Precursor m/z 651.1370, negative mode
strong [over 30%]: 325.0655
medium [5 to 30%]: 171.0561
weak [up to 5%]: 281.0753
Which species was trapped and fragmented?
[2M-H]-
Uncharged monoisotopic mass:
326.0725
Deduce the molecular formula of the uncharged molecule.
C17H14N2O3S
Formula, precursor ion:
C34H27N4O6S2-
Which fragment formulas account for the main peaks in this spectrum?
325.0655 C17H13N2O3S-, 171.0561 C10H7N2O-
Present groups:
carboxylic acid, amide, benzene ring, pyridine, thiophene
Annotation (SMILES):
O=C(O)CC(NC(=O)c1cncc2ccccc12)c1cccs1
Compound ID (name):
3-[(isoquinolin-4-yl)formamido]-3-(thiophen-2-yl)propanoic acid
Instrument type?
Bruker timsTOF Pro 2
Collision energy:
20/40/60 eV combined
Collision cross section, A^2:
231.1
